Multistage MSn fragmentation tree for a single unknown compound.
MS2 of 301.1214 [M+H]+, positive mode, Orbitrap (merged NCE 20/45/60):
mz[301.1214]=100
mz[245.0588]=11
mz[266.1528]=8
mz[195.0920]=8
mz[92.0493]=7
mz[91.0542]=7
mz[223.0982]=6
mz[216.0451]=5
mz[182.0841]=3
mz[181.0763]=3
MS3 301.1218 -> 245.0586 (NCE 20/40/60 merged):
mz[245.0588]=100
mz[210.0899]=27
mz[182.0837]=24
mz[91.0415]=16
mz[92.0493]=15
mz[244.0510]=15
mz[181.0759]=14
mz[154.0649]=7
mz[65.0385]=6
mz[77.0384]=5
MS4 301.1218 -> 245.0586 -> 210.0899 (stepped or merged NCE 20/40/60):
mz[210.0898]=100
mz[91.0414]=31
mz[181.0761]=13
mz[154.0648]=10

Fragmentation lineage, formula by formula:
C16H18ClN4+ -(C4H8)-> C12H10ClN4+ -(Cl)-> C12H10N4+
Question: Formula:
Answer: C16H17ClN4
Question: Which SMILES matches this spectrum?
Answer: CCCCc1ccc(-n2nc3cc(N)c(Cl)cc3n2)cc1
